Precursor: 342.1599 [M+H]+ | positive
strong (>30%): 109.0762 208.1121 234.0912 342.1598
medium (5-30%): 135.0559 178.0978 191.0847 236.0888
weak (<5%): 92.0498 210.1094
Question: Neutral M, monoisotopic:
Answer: 341.1522
Question: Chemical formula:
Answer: C14H23N5O3S
Question: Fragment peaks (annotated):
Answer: 234.0912 C8H16N3O3S+; 208.1121 C7H18N3O2S+; 178.0978 C9H12N3O+; 135.0559 C7H7N2O+; 109.0762 C6H9N2+
Question: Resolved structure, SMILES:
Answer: CS(=O)(=O)N1CCN(CCNC(=O)NCc2ccccn2)CC1
Question: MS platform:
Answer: Bruker timsTOF Pro 2
Question: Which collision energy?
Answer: 20 eV
Question: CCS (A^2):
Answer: 180.6
